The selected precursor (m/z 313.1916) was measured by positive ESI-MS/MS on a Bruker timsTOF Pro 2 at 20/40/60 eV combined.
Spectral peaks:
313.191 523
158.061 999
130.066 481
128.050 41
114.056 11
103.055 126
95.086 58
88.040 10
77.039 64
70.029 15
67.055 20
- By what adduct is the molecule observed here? [M+H]+
- Ion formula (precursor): C19H25N2O2+
- Assign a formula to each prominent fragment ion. 158.061 C10H8NO+, 130.066 C9H8N+, 128.050 C9H6N+, 95.086 C7H11+, 77.039 C6H5+
- What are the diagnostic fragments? 77.039 = phenyl
- Molecular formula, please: C19H24N2O2
- IHD? 9
- Groups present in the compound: amide; benzene ring; indole; morpholine
- Connectivity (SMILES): Cn1ccc2ccc(C(=O)N3CCOCC3CC3CCC3)cc21
- Which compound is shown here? 6-[3-(cyclobutylmethyl)morpholine-4-carbonyl]-1-methyl-1H-indole
